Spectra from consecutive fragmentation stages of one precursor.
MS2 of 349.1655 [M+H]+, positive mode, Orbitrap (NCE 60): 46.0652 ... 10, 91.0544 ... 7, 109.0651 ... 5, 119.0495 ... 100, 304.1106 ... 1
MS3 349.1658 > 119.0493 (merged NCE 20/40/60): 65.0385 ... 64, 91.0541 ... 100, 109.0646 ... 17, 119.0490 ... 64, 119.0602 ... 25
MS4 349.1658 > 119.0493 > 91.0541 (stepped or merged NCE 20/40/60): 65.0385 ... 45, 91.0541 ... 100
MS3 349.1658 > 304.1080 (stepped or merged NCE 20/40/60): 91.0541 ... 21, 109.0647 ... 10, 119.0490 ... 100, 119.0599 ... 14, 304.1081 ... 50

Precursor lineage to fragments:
C20H21N4O2+ -(C12H14N4O)-> C8H7O+ -(CO)-> C7H7+
C20H21N4O2+ -(C2H7N)-> C18H14N3O2+
Which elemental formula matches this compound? C20H20N4O2. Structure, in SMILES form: Cc1ccc(C(=O)Nc2c(C(=O)N(C)C)cnn2-c2ccccc2)cc1.
